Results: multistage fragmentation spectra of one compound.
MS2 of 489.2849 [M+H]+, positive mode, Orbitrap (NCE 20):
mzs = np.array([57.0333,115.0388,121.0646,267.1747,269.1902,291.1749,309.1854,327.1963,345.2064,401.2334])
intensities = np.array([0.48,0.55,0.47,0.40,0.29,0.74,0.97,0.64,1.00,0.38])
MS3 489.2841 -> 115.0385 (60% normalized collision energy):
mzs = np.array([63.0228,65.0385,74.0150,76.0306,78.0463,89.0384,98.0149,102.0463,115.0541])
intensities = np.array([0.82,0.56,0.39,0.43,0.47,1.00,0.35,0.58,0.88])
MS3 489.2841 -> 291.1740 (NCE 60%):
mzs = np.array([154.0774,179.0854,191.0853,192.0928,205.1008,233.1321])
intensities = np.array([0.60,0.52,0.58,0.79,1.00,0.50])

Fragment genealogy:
C28H41O7+ -(C23H34O4)-> C5H7O3+
C28H41O7+ -(C7H18O6)-> C21H23O+
1. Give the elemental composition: C28H40O7
2. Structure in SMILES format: CCCC(=O)OC1(C(=O)COC(=O)CC)CCC2C3CCC4=CC(=O)CCC4(C)C3C(O)CC21C
3. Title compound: Hydrocortisone buteprate
